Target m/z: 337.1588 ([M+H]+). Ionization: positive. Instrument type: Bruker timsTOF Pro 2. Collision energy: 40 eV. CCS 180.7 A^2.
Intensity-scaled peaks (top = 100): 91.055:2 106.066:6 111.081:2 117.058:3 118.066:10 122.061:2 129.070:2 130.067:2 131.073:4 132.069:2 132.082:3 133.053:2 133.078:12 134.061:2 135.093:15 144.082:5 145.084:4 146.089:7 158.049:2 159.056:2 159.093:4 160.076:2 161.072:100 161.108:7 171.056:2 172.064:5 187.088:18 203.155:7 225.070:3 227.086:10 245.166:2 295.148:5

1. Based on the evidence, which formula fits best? C17H24N2O3S
2. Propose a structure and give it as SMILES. CC(C)=C(C)CC(=O)Nc1ccc(C)c(N2CCCS2(=O)=O)c1
